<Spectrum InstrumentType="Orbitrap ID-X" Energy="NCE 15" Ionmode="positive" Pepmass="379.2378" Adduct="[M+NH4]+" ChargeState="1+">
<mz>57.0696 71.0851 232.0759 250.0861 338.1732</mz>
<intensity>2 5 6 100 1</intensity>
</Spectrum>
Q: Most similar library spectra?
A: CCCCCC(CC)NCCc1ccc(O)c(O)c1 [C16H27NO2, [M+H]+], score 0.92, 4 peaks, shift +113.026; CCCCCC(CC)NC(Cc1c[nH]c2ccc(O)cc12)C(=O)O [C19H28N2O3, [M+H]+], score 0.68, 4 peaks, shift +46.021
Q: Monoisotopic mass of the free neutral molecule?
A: 361.2042
Q: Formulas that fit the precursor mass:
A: C24H27NO2 (-0.6 ppm), C19H28ClN5 (+1.8 ppm), C18H33Cl2N3 (-3.3 ppm); 17 CHNOPSFCl formulas within 5 ppm
Q: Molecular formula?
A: C24H27NO2
Q: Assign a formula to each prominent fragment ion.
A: 250.0861 C16H12NO2+, 232.0759 C16H10NO+, 71.0851 C5H11+
Q: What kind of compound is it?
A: Benzene and substituted derivatives / Diphenylmethanes
Q: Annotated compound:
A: Octocrylene
Q: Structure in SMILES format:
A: CCCCC(CC)COC(=O)C(C#N)=C(c1ccccc1)c1ccccc1
